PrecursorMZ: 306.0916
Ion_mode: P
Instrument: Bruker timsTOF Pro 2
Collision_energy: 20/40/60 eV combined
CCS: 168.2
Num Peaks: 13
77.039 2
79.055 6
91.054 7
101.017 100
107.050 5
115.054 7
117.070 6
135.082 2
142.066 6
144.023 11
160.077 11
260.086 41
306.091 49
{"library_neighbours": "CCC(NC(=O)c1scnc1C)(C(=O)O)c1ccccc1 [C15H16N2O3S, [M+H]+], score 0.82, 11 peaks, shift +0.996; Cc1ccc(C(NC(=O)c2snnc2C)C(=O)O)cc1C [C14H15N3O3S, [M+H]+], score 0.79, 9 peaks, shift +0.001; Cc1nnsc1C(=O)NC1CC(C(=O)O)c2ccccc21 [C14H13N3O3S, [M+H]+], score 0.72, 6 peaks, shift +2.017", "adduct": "[M+H]+", "formula": "C14H15N3O3S", "fragments": "260.086 C13H14N3OS+; 160.077 C10H10NO+; 144.023 C4H6N3OS+; 115.054 C9H7+; 101.017 C3H5N2S+", "rdbe": "9", "groups": "carboxylic acid; amide; benzene ring", "smiles": "CCC(NC(=O)c1snnc1C)(C(=O)O)c1ccccc1", "name": "2-[(4-methyl-1,2,3-thiadiazol-5-yl)formamido]-2-phenylbutanoic acid"}
